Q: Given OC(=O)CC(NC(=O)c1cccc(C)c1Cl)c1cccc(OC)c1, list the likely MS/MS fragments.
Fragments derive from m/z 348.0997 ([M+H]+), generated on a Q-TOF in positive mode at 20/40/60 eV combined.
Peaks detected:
91.0548	5	C7H7+
94.0418	8
109.0656	34	C7H9O+
125.0161	36	C7H6Cl+
127.0318	8	C7H8Cl+
137.0606	29	C8H9O2+
153.0114	100	C8H6ClO+
161.0608	17	C10H9O2+
170.0378	81	C8H9ClNO+
288.0795	13	C16H15ClNO2+
Ion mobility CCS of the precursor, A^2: 180.0
